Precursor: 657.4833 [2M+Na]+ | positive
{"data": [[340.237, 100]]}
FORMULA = C19H31N3O
FRAGMENTS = 340.237 C19H31N3NaO+
RDBE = 6
INSTRUMENT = Bruker timsTOF Pro 2
COLLISION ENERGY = 40 eV
CCS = 279.9
